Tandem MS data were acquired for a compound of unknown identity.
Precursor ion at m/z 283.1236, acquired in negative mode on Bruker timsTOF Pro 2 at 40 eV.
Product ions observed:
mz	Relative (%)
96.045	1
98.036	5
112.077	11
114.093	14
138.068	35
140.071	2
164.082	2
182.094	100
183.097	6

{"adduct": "[M-H]-", "precursor_ion": "C12H19N4O2S-", "fragments": "114.093 C6H12NO-, 112.077 C6H10NO-", "formula": "C12H20N4O2S", "smiles": "CC(C)c1nsc(NC(=O)N(C)CC2CC(O)C2)n1"}
